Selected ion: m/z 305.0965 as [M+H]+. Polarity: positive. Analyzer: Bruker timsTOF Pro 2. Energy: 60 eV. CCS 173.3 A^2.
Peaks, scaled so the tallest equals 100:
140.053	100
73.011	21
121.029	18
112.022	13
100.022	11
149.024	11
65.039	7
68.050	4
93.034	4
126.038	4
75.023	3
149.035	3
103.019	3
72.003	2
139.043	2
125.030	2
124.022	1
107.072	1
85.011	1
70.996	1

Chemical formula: C15H16N2O3S
Anyone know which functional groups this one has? carboxylic acid; amide; benzene ring; thiazole
Write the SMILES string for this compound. Cc1csc(C(C)CNC(=O)c2ccc(C(=O)O)cc2)n1
